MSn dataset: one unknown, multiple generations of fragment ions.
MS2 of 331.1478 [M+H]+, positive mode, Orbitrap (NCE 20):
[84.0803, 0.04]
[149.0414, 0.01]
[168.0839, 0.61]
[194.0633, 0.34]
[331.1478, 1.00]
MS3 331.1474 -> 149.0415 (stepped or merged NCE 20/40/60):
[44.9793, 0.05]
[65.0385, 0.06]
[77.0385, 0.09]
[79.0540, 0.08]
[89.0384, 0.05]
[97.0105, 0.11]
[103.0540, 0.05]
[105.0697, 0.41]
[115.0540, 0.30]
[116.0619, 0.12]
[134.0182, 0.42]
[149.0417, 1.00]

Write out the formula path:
C18H23N2O2S+ -(C9H14N2O2)-> C9H9S+
{"formula": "C18H22N2O2S", "smiles": "CCOc1ccc(NC(=O)N2CCC(c3cccs3)CC2)cc1"}
